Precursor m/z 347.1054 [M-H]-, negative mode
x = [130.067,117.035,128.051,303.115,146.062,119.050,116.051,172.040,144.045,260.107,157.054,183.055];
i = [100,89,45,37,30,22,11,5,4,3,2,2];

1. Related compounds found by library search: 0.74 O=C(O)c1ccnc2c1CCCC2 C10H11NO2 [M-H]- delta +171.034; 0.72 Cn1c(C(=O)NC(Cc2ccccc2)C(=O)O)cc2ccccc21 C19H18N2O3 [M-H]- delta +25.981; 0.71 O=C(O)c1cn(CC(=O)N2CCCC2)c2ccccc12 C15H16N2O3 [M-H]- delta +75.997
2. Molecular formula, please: C20H16N2O4
3. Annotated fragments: 303.115 C19H15N2O2-, 146.062 C9H8NO-, 130.067 C9H8N-, 128.051 C9H6N-, 117.035 C8H5O-
4. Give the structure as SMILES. O=C(Cc1c[nH]c2ccccc12)NCc1c(C(=O)O)oc2ccccc12
5. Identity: 3-{[2-(1H-indol-3-yl)acetamido]methyl}-1-benzofuran-2-carboxylic acid
6. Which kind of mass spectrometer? Bruker timsTOF Pro 2
7. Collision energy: 40 eV
8. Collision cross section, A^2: 177.2
